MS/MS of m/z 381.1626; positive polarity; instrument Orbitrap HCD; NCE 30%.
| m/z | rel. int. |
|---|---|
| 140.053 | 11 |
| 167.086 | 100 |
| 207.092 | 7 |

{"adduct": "[M+H]+", "neutral_mass": "380.1558", "candidate_formulas": "C21H26ClFO3 (-0.3 ppm), C22H24N2O2S (-1.4 ppm), C24H25ClO2 (+2.7 ppm), C10H27F2N6O3PS (-4.7 ppm), C15H29N2O5PS (+4.9 ppm); 51 CHNOPSFCl formulas within 5 ppm", "formula": "C22H24N2O2S", "fragments": "207.092 C14H11N2+, 167.086 C13H11+, 140.053 C7H10NS+", "smiles": "COC(CNC(=O)NC(c1ccccc1)c1ccccc1)c1ccc(C)s1"}
